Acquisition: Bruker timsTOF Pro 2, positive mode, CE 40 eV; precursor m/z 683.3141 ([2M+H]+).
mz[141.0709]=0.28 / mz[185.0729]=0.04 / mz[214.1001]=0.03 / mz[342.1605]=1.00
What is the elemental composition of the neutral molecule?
C22H19N3O
Structural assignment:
O=C(Cc1ccc(-n2cccn2)cc1)NCc1ccc2ccccc2c1
Assigned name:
N-[(naphthalen-2-yl)methyl]-2-[4-(1H-pyrazol-1-yl)phenyl]acetamide
